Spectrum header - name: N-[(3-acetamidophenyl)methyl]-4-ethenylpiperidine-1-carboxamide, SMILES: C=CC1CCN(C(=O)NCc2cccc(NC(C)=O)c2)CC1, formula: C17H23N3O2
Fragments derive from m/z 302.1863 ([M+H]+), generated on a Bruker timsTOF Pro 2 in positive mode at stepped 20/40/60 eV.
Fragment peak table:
mz,intensity,formula
67.054,3,C5H7+
70.065,3,C4H8N+
77.038,5,C6H5+
79.054,5,C6H7+
83.085,3,C6H11+
95.086,5,C7H11+
106.066,23,C7H8N+
112.113,100,C7H14N+
138.092,13,C8H12NO+
148.076,17,C9H10NO+
259.181,3,
302.187,10,C17H24N3O2+
